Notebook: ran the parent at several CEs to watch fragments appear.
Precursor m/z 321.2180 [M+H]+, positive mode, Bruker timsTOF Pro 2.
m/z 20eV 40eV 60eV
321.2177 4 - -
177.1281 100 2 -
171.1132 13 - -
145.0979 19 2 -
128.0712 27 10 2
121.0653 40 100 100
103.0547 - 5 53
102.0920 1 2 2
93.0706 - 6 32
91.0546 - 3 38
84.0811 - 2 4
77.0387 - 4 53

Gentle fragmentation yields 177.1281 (C12H17O+) as the main ion, while stronger fragmentation makes 121.0653 (C8H9O+) the main ion.
Question: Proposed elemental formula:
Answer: C18H28N2O3
Question: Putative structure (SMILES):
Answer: CC(C)COc1ccc(C(C)NC(=O)N2CCC(CO)C2)cc1
Question: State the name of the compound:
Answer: 3-(hydroxymethyl)-N-{1-[4-(2-methylpropoxy)phenyl]ethyl}pyrrolidine-1-carboxamide
